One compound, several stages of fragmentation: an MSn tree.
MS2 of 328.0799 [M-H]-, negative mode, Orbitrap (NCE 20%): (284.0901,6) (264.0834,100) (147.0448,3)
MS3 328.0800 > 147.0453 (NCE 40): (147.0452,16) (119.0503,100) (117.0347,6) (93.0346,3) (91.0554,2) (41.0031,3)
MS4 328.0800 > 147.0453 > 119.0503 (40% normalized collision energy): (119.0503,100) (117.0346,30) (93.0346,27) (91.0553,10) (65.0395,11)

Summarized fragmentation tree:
C15H13F3NO4- -(C6H6F3NO2)-> C9H7O2- -(CO)-> C8H7O-
Q: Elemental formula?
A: C15H14F3NO4
Q: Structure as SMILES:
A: O=C(C1COc2ccccc21)N1CCC(C(=O)O)(C(F)(F)F)C1
Q: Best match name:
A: 1-(2,3-dihydro-1-benzofuran-3-carbonyl)-3-(trifluoromethyl)pyrrolidine-3-carboxylic acid
